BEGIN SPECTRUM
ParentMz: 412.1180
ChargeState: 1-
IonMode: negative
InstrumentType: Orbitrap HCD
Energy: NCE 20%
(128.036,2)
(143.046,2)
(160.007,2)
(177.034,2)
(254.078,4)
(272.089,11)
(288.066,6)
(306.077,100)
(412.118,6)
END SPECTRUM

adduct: [M-H]-
formula: C17H23N3O7S
precursor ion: C17H22N3O7S-
fragments: 306.077 C10H16N3O6S-, 288.066 C10H14N3O5S-, 272.089 C10H14N3O6-
groups: carboxylic acid; amide; phenol; primary amine; thioether; benzene ring
smiles: C(N)(CCC(=O)NC(CSCc1ccc(O)cc1)C(=O)NCC(=O)O)C(=O)O
name: S-(4-Hydroxybenzyl)glutathione
reported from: Gastrodia elata
